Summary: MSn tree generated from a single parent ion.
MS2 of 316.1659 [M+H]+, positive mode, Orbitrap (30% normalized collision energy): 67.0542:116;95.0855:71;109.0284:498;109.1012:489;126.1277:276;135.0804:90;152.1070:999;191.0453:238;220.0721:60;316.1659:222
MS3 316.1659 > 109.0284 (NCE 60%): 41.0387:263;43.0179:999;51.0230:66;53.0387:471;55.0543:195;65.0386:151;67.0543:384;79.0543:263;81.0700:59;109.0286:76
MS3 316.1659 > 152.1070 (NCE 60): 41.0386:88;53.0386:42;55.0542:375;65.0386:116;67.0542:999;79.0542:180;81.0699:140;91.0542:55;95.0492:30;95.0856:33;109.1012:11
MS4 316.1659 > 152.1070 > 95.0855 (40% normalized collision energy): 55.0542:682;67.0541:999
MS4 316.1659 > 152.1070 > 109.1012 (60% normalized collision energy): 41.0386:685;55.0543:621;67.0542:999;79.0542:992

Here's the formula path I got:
C17H22N3O3+ -(C8H8N2O2)-> C9H14NO+ -(C2H3NO)-> C7H11+
C17H22N3O3+ -(C8H8N2O2)-> C9H14NO+ -(CHNO)-> C8H13+
Question: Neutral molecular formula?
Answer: C17H21N3O3
Question: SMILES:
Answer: Cc1occc1-c1cc(NC(=O)N2CC3CCCCC3C2)no1
